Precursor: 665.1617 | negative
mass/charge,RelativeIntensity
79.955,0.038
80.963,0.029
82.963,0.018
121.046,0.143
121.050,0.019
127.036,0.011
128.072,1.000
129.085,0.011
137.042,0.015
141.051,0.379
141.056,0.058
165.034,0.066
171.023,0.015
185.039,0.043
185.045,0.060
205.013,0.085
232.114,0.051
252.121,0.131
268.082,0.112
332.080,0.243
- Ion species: [2M-H]-
- what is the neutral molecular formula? C14H17F2NO4S
- Identify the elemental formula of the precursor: C28H33F4N2O8S2-
- Can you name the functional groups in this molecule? carboxylic acid, sulfonamide, benzene ring, piperidine
- Compound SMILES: O=C(O)C1CCCCN1S(=O)(=O)Cc1ccc(C(F)F)cc1
- MS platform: Bruker timsTOF Pro 2
- Energy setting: 60 eV
- CCS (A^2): 242.1
